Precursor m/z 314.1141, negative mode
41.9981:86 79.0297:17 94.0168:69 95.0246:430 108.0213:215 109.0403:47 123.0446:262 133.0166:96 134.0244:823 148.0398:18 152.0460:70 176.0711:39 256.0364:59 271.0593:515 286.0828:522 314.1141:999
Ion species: [M-H]-
Formulas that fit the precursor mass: C16H17N3O4 (-1.7 ppm), C11H26ClN3OS2 (+2.5 ppm), C9H17N9O2S (-3.9 ppm), C15H20F2NO2P (+4.5 ppm), C10H23Cl2N5O2 (-4.8 ppm); 21 CHNOPSFCl formulas within 5 ppm
Provide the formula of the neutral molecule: C16H17N3O4
Indicative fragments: 41.9981 = cyanate
Functional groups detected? amide; methoxy; benzene ring; pyrimidine
Write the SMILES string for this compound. COc1ccc2c(c1)C(NC(=O)c1cnc(OC)nc1)CCO2
Name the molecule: 2-methoxy-N-[(4S)-6-methoxy-3,4-dihydro-2H-1-benzopyran-4-yl]pyrimidine-5-carboxamide
Instrument: Orbitrap ID-X
Energy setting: merged NCE 20/30/60
